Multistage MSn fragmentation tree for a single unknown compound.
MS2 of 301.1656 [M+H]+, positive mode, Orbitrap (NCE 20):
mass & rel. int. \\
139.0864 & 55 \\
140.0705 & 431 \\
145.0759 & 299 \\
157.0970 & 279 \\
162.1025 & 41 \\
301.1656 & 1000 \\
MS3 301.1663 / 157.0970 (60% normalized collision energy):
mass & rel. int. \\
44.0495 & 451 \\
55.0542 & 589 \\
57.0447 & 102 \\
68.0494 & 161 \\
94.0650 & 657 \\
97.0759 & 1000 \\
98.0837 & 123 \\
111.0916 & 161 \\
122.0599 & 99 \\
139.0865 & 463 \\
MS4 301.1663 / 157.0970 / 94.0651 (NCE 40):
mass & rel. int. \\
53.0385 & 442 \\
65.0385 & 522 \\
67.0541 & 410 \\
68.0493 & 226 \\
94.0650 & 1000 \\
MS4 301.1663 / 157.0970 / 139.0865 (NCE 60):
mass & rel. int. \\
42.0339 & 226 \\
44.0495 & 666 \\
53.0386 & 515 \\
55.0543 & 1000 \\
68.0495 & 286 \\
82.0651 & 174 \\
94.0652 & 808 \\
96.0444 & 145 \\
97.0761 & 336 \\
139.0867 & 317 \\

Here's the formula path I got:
C16H21N4O2+, minus C9H8N2 gives C7H13N2O2+, minus CH5NO2 gives C6H8N+
C16H21N4O2+, minus C9H8N2 gives C7H13N2O2+, minus H2O gives C7H11N2O+
1. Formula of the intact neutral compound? C16H20N4O2
2. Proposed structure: CC(NC(=O)C1CCN(C)C(=O)C1)c1nc2ccccc2[nH]1
3. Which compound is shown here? N-[(1S)-1-(1H-1,3-benzodiazol-2-yl)ethyl]-1-methyl-2-oxopiperidine-4-carboxamide
